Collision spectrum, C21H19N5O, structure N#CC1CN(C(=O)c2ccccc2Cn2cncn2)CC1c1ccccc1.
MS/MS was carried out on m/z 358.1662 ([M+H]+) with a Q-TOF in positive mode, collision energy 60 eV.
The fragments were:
{91.054, 94%} C7H7+
{118.042, 13%}
{118.066, 9%} C8H8N+
{119.049, 28%} C8H7O+
{128.063, 7%} C10H8+
{129.070, 10%} C10H9+
{146.061, 100%} C9H8NO+
{159.056, 6%}
